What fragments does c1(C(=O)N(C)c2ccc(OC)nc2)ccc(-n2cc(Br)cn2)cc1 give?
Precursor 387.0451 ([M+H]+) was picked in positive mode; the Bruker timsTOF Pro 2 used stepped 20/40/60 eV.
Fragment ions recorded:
115.043 0.03
137.072 0.07
140.050 0.03
142.053 0.10
155.074 0.03
156.069 0.02
168.057 0.02
185.072 0.10
193.960 0.03
220.972 0.08
235.995 0.03
246.975 0.11
248.967 0.33
261.998 0.51
387.047 1.00
